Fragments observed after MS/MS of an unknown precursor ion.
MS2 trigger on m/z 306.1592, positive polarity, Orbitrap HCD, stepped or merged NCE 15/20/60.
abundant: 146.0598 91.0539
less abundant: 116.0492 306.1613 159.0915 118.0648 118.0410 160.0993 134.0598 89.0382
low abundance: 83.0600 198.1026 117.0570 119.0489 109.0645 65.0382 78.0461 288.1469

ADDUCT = [M+H]+
FORMULA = C19H19N3O
SMILES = COc1ccccc1C(C#N)N1N=C(C)CC1c1ccccc1
